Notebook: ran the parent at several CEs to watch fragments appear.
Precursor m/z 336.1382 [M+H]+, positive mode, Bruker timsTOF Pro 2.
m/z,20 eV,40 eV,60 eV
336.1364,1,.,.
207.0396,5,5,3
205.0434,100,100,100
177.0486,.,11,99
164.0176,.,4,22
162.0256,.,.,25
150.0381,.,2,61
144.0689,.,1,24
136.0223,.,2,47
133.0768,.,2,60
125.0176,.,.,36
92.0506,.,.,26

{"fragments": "205.0434 C10H9N2OS+, 177.0486 C9H9N2S+, 162.0256 C8H6N2S+, 144.0689 C9H8N2+, 133.0768 C8H9N2+, 92.0506 C6H6N+", "formula": "C16H21N3O3S", "smiles": "Cc1cc(C(=O)NCCC(=O)OC(C)C)c(C)n1-c1nccs1"}
